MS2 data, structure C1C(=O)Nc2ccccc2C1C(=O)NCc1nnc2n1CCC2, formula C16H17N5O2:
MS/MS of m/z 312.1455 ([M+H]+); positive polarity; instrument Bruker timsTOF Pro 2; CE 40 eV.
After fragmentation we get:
      m/e    Height assignment
  110.072        64   C5H8N3+
  122.072       100   C6H8N3+
  128.050        31    C9H6N+
  139.098        87  C6H11N4+
  146.060        62   C9H8NO+
  157.077        12  C10H9N2+
  266.140        10 C15H16N5+
Collision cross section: 169.3
